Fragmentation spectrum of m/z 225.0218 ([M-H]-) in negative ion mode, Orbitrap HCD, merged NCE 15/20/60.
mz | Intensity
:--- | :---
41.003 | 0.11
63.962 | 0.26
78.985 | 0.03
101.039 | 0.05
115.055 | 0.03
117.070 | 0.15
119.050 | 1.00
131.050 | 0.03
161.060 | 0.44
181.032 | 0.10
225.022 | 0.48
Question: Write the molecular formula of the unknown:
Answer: C10H10O4S
Question: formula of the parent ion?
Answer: C10H9O4S-
Question: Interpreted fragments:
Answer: 181.032 C9H9O2S-; 161.060 C10H9O2-; 119.050 C8H7O-; 117.070 C9H9-; 101.039 C8H5-; 63.962 O2S-; 41.003 C2HO-
Question: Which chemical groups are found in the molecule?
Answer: carboxylic acid; sulfone; benzene ring
Question: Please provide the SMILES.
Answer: O=C(O)CC1CS(=O)(=O)c2ccccc21
